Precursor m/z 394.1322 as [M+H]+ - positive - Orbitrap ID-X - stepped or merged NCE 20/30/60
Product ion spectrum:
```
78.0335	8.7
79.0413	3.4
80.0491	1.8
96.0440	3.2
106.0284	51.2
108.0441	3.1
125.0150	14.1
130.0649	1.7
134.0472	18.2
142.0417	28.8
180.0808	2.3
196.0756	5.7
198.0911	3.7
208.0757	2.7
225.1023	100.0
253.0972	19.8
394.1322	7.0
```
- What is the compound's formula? C22H20ClN3O2
- Which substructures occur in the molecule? amide; benzene ring; pyridine; aryl chloride
- Proposed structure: c1cccc(CNC(=O)C(Cc2ccccc2)NC(=O)c2cccnc2)c1Cl
